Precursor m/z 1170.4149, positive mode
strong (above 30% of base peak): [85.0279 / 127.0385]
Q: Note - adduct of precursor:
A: [M+NH4]+
Q: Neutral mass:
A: 1152.3803
Q: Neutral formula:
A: C42H72O36
Q: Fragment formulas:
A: 127.0385 C6H7O3+; 85.0279 C4H5O2+
Q: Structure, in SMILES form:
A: OCC1OC(OC2(COC3(COC4(COC5(COC6(COC7(CO)OC(CO)C(O)C7O)OC(CO)C(O)C6O)OC(CO)C(O)C5O)OC(CO)C(O)C4O)OC(CO)C(O)C3O)OC(CO)C(O)C2O)C(O)C(O)C1O
Q: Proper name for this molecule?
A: 1-Kestoheptaose
Q: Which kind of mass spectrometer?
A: Orbitrap ID-X
Q: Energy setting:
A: NCE 60%
